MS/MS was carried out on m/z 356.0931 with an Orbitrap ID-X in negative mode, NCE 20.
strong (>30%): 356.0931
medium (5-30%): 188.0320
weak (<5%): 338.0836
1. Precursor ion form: [M-H]-
2. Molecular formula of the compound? C17H18F3NO2S
3. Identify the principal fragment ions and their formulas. 338.0836 C17H15F3NOS-
4. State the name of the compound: N-[5-hydroxy-3-(thiophen-3-yl)pentyl]-3-(trifluoromethyl)benzamide
5. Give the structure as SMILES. FC(F)(F)c1cccc(C(=O)NCCC(CCO)c2ccsc2)c1
